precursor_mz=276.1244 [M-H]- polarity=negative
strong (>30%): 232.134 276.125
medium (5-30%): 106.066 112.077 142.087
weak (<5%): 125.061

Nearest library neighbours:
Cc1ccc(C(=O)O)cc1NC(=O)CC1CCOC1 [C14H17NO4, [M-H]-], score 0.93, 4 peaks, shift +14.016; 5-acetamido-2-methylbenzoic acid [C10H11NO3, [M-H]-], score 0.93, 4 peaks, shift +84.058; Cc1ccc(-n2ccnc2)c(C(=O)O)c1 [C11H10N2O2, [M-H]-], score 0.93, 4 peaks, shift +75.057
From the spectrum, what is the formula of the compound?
C15H19NO4
Which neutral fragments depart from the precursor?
CO2 (carbon dioxide) to 232.134
Contained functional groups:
carboxylic acid; amide; benzene ring
Translate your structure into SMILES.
Cc1ccc(C(=O)O)cc1NC(=O)CC1CCOCC1
Which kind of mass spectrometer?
Bruker timsTOF Pro 2
Energy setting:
stepped 20/40/60 eV
Collision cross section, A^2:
170.7
